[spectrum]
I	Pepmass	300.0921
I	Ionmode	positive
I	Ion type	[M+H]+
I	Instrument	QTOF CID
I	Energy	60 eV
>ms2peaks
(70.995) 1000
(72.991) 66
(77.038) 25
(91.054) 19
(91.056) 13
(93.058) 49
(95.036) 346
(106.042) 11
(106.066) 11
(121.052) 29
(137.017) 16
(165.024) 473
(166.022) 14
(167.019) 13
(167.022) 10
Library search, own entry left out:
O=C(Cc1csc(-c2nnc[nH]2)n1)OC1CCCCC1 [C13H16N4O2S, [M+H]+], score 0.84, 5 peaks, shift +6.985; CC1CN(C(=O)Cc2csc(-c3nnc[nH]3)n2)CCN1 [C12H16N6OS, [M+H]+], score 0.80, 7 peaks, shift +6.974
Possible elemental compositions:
C9H16F2N3O4P (+0.6 ppm), C14H13N5OS (+2.5 ppm), C10H19ClFN3O2S (-7.5 ppm), C8H13ClF3N7 (-8.3 ppm), C11H17N5OS2 (-8.8 ppm); 40 CHNOPSFCl formulas within 10 ppm
Provide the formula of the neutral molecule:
C14H13N5OS
Fragment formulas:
165.024 C6H5N4S+; 93.058 C6H7N+
Assigned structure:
C#CCN(CC#CC)C(=O)Cc1csc(-c2nnc[nH]2)n1
